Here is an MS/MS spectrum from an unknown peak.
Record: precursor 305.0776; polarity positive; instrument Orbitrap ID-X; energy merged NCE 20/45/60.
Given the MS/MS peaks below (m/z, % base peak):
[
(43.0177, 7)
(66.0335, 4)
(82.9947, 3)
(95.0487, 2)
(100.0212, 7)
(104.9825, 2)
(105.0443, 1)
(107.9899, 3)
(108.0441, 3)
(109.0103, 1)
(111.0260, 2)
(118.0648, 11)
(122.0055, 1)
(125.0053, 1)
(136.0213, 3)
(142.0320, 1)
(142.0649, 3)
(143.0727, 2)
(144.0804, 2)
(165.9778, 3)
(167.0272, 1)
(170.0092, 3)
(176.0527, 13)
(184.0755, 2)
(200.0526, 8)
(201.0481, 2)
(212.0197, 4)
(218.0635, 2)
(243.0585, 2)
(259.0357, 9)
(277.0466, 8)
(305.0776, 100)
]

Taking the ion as [M+H]+, the neutral mass is 305.0776 - 1.0073 = 304.0703 Da.
Searched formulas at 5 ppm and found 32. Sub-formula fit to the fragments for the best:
C15H16N2OS2 -0.3 ppm, 100%
C9H15F3N2O4S -0.5 ppm, 67%
C12H14F2N2O3S +3.3 ppm, 64%
C12H17FN2O2S2 -4.0 ppm, 76%
C8H13FN8S2 +4.8 ppm, 71%
Result: C15H16N2OS2 explains the most MS/MS signal at -0.3 ppm, RDBE 9.
The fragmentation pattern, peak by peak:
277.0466 C13H13N2OS2+, loss of ethylene (C2H4)
259.0357 C13H11N2S2+, loss of C2H6O
212.0197 C9H10NOS2+, loss of C6H7N
43.0177 C2H3O+, loss of C13H14N2S2
Structure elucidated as CCSc1nc(=S)n(-c2ccccc2)c(C)c1C(C)=O; its formula is C15H16N2OS2.
